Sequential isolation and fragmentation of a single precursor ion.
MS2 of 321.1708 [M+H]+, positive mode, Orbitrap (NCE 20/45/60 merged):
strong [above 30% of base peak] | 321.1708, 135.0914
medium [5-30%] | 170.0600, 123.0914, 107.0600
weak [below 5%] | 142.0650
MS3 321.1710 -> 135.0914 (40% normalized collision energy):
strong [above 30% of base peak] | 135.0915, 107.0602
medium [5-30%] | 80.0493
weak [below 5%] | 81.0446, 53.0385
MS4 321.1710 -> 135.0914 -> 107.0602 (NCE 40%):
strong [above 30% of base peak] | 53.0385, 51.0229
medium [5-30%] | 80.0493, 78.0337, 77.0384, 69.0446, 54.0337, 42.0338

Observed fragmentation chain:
C19H21N4O+ -(C11H10N2O)-> C8H11N2+ -(C2H4)-> C6H7N2+
Formula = C19H20N4O
Smiles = c1cccn1-c1ccc(C(=O)NCc2cnn3c2CCCC3)cc1
